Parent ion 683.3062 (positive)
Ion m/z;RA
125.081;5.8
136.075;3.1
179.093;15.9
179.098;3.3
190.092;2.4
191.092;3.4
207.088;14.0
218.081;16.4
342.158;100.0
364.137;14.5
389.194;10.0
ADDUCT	[2M+H]+
NEUTRAL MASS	341.1488
FORMULA	C17H19N5O3
FRAGMENTS	342.158 C17H20N5O3+, 218.081 C12H12NO3+, 207.088 C9H11N4O2+, 191.092 C9H11N4O+, 179.093 C8H11N4O+, 136.075 C8H10NO+, 125.081 C5H9N4+
SMILES	COc1ccc(N2CC(C(=O)N3CCCn4ncnc43)CC2=O)cc1
NAME	1-(4-methoxyphenyl)-4-{4H,5H,6H,7H-[1,2,4]triazolo[1,5-a]pyrimidine-4-carbonyl}pyrrolidin-2-one
INSTRUMENT	Bruker timsTOF Pro 2
COLLISION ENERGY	20/40/60 eV combined
CCS	267.4
